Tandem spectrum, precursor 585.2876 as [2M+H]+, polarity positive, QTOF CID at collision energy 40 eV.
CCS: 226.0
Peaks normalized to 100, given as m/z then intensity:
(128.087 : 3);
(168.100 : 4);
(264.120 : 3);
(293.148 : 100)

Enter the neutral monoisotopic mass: 292.1399
Looking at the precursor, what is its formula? C26H39F6N4O4+
Assign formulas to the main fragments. 168.100 C7H13F3N+
Propose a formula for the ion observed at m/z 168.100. C7H13F3N+
Anyone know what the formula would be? C13H19F3N2O2
Total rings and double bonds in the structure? 4
Inferred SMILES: CC1(C)C(C(F)(F)F)CCN1C(=O)C1CCC(=O)NC1
